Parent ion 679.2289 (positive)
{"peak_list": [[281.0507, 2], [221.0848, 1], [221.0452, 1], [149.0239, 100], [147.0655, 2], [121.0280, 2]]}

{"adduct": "[2M+H]+", "formula": "C19H17NO5", "fragments": "149.0239 C8H5O3+", "smiles": "CC(OC(=O)c1ccc2c(c1)OCO2)C(=O)N1CCc2ccccc21", "instrument": "Bruker timsTOF Pro 2", "collision_energy": "60 eV", "ccs": "242.3"}
